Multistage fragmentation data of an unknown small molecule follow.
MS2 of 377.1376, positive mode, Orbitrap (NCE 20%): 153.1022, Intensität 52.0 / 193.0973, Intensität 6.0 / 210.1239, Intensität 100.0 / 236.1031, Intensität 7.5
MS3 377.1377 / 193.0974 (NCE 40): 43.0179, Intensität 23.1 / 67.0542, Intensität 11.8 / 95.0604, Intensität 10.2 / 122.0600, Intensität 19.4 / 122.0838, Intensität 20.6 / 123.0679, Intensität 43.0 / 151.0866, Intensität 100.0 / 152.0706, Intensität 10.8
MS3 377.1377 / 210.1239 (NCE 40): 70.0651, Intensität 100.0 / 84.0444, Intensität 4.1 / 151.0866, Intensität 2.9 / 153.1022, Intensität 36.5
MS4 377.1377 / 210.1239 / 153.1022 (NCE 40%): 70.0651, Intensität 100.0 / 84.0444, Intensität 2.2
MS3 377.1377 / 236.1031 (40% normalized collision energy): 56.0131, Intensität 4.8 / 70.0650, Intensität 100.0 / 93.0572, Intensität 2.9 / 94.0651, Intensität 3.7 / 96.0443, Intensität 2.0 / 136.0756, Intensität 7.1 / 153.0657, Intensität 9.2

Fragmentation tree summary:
C18H22ClN4O3+, minus C8H9ClN2O gives C10H13N2O2+
C18H22ClN4O3+, minus C8H6ClNO gives C10H16N3O2+, minus C2H3NO gives C8H13N2O+
C18H22ClN4O3+, minus C7H8ClN gives C11H14N3O3+
Adduct: [M+H]+
Formula: C18H21ClN4O3
Smiles: Cc1cc(C2CCCN2C(=O)CNC(=O)NCc2ccc(Cl)cc2)no1
